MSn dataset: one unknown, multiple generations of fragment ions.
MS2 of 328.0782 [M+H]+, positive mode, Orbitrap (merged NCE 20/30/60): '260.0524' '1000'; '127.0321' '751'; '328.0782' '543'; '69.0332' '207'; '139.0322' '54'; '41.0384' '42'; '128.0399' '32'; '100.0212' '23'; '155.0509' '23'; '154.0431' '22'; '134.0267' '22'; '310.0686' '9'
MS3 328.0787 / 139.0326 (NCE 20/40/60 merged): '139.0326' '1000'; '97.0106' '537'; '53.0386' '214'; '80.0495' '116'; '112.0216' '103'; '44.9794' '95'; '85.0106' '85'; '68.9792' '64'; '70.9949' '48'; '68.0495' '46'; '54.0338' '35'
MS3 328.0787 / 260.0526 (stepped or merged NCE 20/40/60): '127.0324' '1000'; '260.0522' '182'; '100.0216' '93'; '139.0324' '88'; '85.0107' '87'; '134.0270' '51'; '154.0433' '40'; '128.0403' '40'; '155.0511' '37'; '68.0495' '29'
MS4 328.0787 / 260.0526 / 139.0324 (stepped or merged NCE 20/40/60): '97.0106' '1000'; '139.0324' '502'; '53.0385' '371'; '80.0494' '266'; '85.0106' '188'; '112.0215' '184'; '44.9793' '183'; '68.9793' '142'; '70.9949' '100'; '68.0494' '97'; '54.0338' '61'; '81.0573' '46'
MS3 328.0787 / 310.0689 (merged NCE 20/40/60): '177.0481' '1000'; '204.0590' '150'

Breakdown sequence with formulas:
C13H18N3O3S2+, minus C7H11NO3S gives C6H7N2S+
C13H18N3O3S2+, minus C4H4O gives C9H14N3O2S2+, minus C3H7NO2S gives C6H7N2S+
C13H18N3O3S2+, minus H2O gives C13H16N3O2S2+
Formula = C13H17N3O3S2
Name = N-[5-(cyclopropanesulfonyl)-4H,5H,6H,7H-[1,3]thiazolo[5,4-c]pyridin-2-yl]cyclopropanecarboxamide
Smiles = O=C(Nc1nc2c(s1)CN(S(=O)(=O)C1CC1)CC2)C1CC1
